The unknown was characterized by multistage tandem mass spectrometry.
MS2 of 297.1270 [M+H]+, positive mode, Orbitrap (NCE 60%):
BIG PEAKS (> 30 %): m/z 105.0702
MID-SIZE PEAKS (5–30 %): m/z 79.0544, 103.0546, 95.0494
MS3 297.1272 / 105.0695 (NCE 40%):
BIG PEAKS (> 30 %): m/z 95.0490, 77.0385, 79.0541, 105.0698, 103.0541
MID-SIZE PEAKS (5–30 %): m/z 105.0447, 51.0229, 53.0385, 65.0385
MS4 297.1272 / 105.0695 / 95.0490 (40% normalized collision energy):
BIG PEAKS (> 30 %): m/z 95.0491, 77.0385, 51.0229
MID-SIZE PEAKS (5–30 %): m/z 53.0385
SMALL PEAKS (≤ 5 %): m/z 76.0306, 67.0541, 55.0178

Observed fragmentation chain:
C14H21N2O3S+, minus C6H12N2O3S gives C8H9+
FORMULA: C14H20N2O3S
SMILES: c1(CN(C)C(=O)CN2CCCS2(=O)=O)ccccc1C
NAME: 2-(1,1-dioxo-1lambda6,2-thiazolidin-2-yl)-N-methyl-N-[(2-methylphenyl)methyl]acetamide
